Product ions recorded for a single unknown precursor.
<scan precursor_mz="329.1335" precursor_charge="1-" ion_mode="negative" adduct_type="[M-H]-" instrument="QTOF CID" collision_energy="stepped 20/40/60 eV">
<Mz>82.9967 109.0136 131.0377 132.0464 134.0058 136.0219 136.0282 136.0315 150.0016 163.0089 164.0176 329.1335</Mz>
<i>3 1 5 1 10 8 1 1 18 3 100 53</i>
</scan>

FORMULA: C18H22N2O2S
SMILES: CC(NC(=O)Cn1ccc(=O)c2sccc21)C1CC2CCC1C2
